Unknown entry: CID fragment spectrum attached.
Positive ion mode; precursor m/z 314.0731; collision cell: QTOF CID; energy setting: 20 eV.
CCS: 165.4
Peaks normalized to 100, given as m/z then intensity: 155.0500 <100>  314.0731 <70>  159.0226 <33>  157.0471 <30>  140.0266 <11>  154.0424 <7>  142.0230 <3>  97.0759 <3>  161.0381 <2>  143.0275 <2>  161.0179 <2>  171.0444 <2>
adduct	[M+H]+
neutral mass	313.0652
precursor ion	C13H17ClN3O2S+
fragments	154.0424 C8H9ClN+; 140.0266 C7H7ClN+
formula	C13H16ClN3O2S
rdbe	7
smiles	CCN(c1ccccc1Cl)S(=O)(=O)c1cn(C)c(C)n1
